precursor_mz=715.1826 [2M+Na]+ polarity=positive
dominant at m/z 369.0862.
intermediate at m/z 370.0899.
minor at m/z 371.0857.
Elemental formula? C15H17F3N2O2S
Ion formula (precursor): C30H34F6N4NaO4S2+
MS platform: Bruker timsTOF Pro 2
CE: 40 eV
CCS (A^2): 244.9
